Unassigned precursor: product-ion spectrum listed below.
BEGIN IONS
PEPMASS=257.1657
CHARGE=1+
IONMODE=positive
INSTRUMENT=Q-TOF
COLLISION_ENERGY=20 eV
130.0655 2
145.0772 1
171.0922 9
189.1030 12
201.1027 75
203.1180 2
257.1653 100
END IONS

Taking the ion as [M+H]+, the neutral mass is 257.1657 - 1.0073 = 256.1584 Da.
Tolerance 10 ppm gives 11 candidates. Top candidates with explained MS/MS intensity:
C8H22ClFN6 +2.2 ppm, 74%
C16H20N2O +3.4 ppm, 99%
C6H18F2N8O +4.9 ppm, 97%
C9H17FN8 +9.4 ppm, 9%
Best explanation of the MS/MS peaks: C16H20N2O (+3.4 ppm, RDBE 8).
The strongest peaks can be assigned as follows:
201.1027 C12H13N2O+, loss of C4H8
189.1030 C11H13N2O+, loss of C5H8
171.0922 C11H11N2+, loss of C5H10O
Fragment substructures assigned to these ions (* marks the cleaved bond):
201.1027 *CN1CCOC(c2cccc(C#N)c2)C1
189.1030 *N1CCOC(c2cccc(C#N)c2)C1
Solution: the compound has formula C16H20N2O and SMILES N#Cc1cccc(C2CN(CCC3CC3)CCO2)c1.
